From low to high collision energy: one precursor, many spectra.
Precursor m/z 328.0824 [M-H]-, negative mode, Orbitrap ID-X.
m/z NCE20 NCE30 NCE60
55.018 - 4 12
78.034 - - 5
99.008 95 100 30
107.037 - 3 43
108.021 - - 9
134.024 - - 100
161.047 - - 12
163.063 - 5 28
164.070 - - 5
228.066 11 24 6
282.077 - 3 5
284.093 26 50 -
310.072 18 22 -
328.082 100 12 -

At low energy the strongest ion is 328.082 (C17H14NO6-), but at high energy 134.024 (C7H4NO2-) outgrows it.
Formula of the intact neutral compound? C17H15NO6. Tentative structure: c1cc(Oc2ccc3c(c2)OCO3)ccc1NC(=O)CCC(=O)O.
